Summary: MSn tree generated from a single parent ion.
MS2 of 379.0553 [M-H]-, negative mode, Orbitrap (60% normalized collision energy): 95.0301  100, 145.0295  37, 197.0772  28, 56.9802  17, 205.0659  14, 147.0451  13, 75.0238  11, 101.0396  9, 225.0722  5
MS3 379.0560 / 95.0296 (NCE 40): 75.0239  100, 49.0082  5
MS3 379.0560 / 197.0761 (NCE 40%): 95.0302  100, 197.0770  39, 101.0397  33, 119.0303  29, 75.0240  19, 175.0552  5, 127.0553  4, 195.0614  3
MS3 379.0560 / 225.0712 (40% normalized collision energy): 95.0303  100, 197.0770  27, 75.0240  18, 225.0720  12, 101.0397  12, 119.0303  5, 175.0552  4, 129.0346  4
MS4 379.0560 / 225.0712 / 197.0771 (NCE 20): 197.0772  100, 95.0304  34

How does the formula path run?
C20H12FN2O3S-, minus C14H8N2O3S gives C6H4F-
C20H12FN2O3S-, minus C6H2N2O3S gives C14H10F-
1. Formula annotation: C20H13FN2O3S
2. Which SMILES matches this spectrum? c1ccc(C(O)=C2C(=O)C(=O)N(c3nccs3)C2c2ccccc2F)cc1
